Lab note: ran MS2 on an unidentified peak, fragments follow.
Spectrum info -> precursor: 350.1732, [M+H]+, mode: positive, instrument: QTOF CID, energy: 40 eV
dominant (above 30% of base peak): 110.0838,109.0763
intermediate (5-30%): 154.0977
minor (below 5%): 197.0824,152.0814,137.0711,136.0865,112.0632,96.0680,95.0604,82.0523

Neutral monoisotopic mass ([M+H]+): 350.1732 - 1.0073 = 349.1659 Da
Taking C18H19N7O from the 49 candidates at 10 ppm (+2.3 ppm error, RDBE 13).
Sub-formulas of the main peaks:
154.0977 C7H12N3O+, loss of C11H8N4
110.0838 C6H10N2+, loss of C12H10N5O
109.0763 C6H9N2+, loss of C12H11N5O
95.0604 C5H7N2+, loss of C13H13N5O
Suggested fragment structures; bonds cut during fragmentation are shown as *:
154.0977 *NC(=O)CCc1cncn1C
110.0838 *CCc1cncn1C
109.0763 *CCc1cncn1C
95.0604 *Cc1cncn1C
Solution: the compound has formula C18H19N7O and SMILES Cn1cncc1CCC(=O)Nc1n[nH]c2c1c(-c1ccccc1)nn2C.
